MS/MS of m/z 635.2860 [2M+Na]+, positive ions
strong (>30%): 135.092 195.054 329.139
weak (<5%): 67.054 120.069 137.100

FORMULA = C18H18N4O
PRECURSOR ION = C36H36N8NaO2+
SMILES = Cn1ncc2c1CCCC2NC(=O)c1ccc2ccccc2n1
INSTRUMENT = Bruker timsTOF Pro 2
COLLISION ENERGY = 60 eV
CCS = 256.3
